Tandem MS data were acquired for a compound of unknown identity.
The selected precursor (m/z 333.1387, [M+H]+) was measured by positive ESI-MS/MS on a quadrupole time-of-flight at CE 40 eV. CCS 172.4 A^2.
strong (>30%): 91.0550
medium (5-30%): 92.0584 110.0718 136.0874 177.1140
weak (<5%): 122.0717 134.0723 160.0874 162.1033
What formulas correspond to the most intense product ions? 136.0874 C7H10N3+; 110.0718 C5H8N3+; 91.0550 C7H7+
Diagnostic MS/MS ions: 91.0550 = benzyl/tropylium
Molecular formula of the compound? C16H20N4O2S
Moieties: aniline nitrogen; sulfonamide; benzene ring; piperazine; pyrimidine
SMILES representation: Cc1ccnc(N2CCN(S(=O)(=O)Cc3ccccc3)CC2)n1
Record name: 4-methyl-2-(4-phenylmethanesulfonylpiperazin-1-yl)pyrimidine
